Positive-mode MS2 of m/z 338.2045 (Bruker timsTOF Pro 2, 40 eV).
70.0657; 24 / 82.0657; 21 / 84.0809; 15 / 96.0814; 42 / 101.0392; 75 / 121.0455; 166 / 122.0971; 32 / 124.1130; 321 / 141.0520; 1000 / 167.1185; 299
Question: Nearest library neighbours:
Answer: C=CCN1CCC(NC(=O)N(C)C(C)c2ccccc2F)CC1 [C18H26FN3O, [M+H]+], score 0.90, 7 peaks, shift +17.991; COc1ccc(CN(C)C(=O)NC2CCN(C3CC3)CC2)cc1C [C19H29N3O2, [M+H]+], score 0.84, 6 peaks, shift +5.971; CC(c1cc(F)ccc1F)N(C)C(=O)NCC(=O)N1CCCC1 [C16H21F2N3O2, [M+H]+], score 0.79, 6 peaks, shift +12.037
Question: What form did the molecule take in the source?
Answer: [M+H]+
Question: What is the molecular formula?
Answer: C18H25F2N3O
Question: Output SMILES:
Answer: CC(c1cc(F)ccc1F)N(C)C(=O)NC1CCN(C2CC2)CC1
